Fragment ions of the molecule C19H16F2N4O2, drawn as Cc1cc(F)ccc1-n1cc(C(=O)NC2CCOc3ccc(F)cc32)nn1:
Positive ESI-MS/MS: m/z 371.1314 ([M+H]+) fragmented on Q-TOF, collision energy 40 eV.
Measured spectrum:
> 30 %:
123.061 [C8H8F+]	151.056 [C9H8FO+]
5–30 %:
103.054 [C8H7+]	135.049	148.056 [C9H7FN+]	176.051
≤ 5 %:
95.029 [C6H4F+]	97.046	109.044 [C7H6F+]	150.071 [C9H9FN+]
Ion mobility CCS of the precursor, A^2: 274.6
